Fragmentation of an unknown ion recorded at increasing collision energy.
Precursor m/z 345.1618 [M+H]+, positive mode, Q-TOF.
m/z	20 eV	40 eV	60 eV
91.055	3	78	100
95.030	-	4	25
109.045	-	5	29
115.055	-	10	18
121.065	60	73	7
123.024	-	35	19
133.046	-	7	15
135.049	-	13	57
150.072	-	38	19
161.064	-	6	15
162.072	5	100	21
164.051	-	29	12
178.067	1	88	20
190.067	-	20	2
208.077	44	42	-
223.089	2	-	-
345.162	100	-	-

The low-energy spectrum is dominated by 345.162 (C19H22FN2O3+), the high-energy spectrum by 91.055 (C7H7+).
Fragments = 208.077 C11H11FNO2+; 190.067 C11H9FNO+; 178.067 C10H9FNO+; 164.051 C9H7FNO+; 162.072 C10H9FN+; 161.064 C10H8FN+; 150.072 C9H9FN+; 135.049 C8H6FN+
Formula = C19H21FN2O3
Smiles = N1(c2ccc(F)cc2C(=O)NCc2ccccc2OC)CCOCC1
